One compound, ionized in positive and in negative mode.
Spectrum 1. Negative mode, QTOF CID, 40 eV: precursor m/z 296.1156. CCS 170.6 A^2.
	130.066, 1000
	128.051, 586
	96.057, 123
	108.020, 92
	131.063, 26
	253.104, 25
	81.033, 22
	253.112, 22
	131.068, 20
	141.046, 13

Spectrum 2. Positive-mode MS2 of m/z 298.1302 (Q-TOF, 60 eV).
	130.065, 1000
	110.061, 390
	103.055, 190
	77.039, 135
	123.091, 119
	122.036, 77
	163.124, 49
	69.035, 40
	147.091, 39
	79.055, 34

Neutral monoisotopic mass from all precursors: 297.1229 from 296.1156 as [M-H]-, 297.1229 from 298.1302 as [M+H]+.
Q: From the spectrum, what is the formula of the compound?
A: C15H15N5O2
Q: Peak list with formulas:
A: from the [M-H]- precursor, 130.066 C9H8N-; 128.051 C9H6N-; 108.020 C4H2N3O-; 96.057 C4H6N3-
Q: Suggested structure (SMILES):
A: NC(=O)Cn1cc(NC(=O)Cc2c[nH]c3ccccc23)cn1
Q: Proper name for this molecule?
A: N-[1-(carbamoylmethyl)-1H-pyrazol-4-yl]-2-(1H-indol-3-yl)acetamide
